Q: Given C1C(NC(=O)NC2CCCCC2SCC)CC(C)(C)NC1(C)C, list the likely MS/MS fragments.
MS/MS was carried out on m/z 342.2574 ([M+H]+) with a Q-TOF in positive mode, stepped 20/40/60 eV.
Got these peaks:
over 30%: 183.1499 [C10H19N2O+]
5 to 30%: 342.2579 [C18H36N3OS+], 81.0701 [C6H9+], 160.1161 [C8H18NS+], 110.0608 [C6H8NO+], 84.0810 [C5H10N+], 123.1175 [C9H15+]
up to 5%: 143.0899 [C8H15S+]
CCS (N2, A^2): 189.0
